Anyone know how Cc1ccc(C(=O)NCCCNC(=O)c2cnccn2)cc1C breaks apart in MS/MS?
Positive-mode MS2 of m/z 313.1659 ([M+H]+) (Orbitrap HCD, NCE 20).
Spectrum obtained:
- Abundant: 133.064 [C9H9O+]
- Less abundant: 163.098 [C8H11N4+], 164.082 [C8H10N3O+], 313.166 [C17H21N4O2+]
- Low abundance: 190.122 [C12H16NO+]
